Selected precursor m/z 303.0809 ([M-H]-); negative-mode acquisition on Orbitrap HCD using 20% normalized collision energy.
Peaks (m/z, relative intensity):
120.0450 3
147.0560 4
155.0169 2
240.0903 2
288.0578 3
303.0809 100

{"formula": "C15H16N2O3S", "precursor_ion": "C15H15N2O3S-", "smiles": "CS(=O)(=O)c1ccc(NCc2ccc(C(N)=O)cc2)cc1"}
